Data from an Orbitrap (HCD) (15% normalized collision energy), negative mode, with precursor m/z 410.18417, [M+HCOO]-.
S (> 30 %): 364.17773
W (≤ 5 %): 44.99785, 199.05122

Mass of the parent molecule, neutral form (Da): 365.1852
Determine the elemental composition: C20H23N5O2
Proposed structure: C(N)(=O)c1cn(CC(=O)N2CCCC(c3cc(C)[nH]n3)C2)c2ccccc12
